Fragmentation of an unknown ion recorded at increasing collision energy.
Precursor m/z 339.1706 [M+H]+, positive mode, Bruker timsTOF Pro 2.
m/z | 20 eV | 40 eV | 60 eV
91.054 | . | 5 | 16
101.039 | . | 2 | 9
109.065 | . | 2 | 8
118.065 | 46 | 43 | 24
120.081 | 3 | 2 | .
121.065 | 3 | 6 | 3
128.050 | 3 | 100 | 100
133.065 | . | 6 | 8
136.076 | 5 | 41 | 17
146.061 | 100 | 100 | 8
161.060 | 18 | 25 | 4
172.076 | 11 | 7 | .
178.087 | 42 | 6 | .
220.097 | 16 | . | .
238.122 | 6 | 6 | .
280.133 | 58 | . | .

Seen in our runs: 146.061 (C9H8NO+) tops the low-energy scan, 128.050 (C9H6N+) tops the high-energy scan.
{"fragments": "280.133 C18H18NO2+; 220.097 C12H14NO3+; 178.087 C10H12NO2+; 172.076 C11H10NO+; 161.060 C10H9O2+; 146.061 C9H8NO+; 136.076 C8H10NO+; 128.050 C9H6N+", "formula": "C20H22N2O3", "smiles": "C(CC(=O)N1CCc2ccccc21)(NC(C)=O)c1ccc(OC)cc1"}
